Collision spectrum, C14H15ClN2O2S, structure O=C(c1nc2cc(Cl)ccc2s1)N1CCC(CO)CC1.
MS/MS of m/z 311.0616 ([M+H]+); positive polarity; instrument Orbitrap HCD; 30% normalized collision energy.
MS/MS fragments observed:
mass_to_charge = [62.0185,69.0698,79.0211,81.0698,98.0963,99.0804,124.0756,142.0862,169.9826,170.9556,209.9647,212.9884,213.9724,224.9883,239.0039,293.0509,311.0612]
rel = [4,5,9,35,100,8,8,49,7,4,4,4,52,26,5,19,28]
annotation = ["","C5H9+","","C6H9+","C6H12N+","C6H11O+","C7H10NO+","C7H12NO2+","C7H5ClNS+","","C8H3ClN2OS+","C8H6ClN2OS+","","C9H6ClN2OS+","C10H8ClN2OS+","C14H14ClN2OS+","C14H16ClN2O2S+"]
